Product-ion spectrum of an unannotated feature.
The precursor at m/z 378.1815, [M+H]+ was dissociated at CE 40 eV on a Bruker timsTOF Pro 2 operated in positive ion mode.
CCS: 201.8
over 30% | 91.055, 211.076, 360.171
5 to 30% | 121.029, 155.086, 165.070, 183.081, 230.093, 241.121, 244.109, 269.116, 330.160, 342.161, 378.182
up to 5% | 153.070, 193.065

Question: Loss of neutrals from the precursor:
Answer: H2O (water) to 360.171
Question: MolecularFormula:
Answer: C22H23N3O3
Question: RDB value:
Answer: 13
Question: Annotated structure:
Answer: O=C(Nc1cc(C2CCOCC2)[nH]n1)c1cccc(OCc2ccccc2)c1
